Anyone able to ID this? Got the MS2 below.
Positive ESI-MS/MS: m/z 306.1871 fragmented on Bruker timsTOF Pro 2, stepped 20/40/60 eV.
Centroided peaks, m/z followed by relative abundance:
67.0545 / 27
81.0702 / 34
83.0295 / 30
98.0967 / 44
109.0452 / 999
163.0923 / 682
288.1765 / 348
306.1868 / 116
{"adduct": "[M+H]+", "neutral_losses": "H2O (water) to 288.1765", "formula": "C18H24FNO2", "smiles": "C1CCC(O)C1CNC(=O)C1(c2cccc(F)c2)CCCC1"}
